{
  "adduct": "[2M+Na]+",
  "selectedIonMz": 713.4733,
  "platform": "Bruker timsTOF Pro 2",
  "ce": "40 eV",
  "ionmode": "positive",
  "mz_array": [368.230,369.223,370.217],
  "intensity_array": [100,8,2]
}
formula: C20H31N3O2
fragments: 368.230 C20H31N3NaO2+
